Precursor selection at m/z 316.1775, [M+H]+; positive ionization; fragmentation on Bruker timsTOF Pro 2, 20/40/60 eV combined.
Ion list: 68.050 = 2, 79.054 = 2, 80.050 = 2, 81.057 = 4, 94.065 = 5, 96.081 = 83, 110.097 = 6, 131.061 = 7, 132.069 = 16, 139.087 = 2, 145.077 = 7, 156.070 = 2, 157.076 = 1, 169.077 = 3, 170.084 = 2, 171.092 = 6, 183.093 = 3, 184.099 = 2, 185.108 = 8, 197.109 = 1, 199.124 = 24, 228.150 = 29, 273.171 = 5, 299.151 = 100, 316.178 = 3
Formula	C16H21N5O2
Smiles	C1(Cc2nc3ccccc3[nH]2)CCN(CC(=O)NC(N)=O)CC1
Name	(2-{4-[(1H-1,3-benzodiazol-2-yl)methyl]piperidin-1-yl}acetyl)urea
